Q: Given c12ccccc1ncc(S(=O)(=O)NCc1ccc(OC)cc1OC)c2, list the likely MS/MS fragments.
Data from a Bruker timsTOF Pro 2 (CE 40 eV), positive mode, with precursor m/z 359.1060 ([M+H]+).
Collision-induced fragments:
- high, >30%: 121.0653 [C8H9O+]	151.0756 [C9H11O2+]	166.0866 [C9H12NO2+]
- mid, 5-30%: 91.0546 [C7H7+]	130.0654 [C9H8N+]
- low, <5%: 128.0499 [C9H6N+]	137.0598 [C8H9O2+]	146.0601 [C9H8NO+]
CCS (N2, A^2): 172.8
